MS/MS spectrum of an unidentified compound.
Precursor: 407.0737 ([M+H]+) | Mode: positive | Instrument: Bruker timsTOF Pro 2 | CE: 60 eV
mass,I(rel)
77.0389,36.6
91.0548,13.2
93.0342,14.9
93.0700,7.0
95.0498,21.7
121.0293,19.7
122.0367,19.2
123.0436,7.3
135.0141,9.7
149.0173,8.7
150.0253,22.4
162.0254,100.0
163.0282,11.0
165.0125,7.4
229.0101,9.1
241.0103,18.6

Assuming [M+H]+, what neutral mass results? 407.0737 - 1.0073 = 406.0664 Da.
Mass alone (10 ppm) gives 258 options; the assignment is C18H18N2O5S2, error +1.7 ppm, RDBE 11.
Peak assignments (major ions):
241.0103 C9H9N2O2S2+, loss of C9H10O3
162.0254 C8H6N2S+, loss of C10H13O5S
150.0253 C7H6N2S+, loss of C11H13O5S
122.0367 C7H6O2+, loss of C11H13N2O3S2
121.0293 C7H5O2+, loss of C11H14N2O3S2
95.0498 C6H7O+, loss of C12H12N2O4S2
93.0342 C6H5O+, loss of C12H14N2O4S2
91.0548 C7H7+, loss of C11H12N2O5S2
77.0389 C6H5+, loss of C12H14N2O5S2; phenyl
Bond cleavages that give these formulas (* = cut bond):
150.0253 *Nc1nc2ccc(*)cc2s1
77.0389 *c1ccccc1*
The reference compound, c1cccc(OCC)c1OCC(=O)Nc1nc2ccc(S(C)(=O)=O)cc2s1, has the formula C18H18N2O5S2.
Remember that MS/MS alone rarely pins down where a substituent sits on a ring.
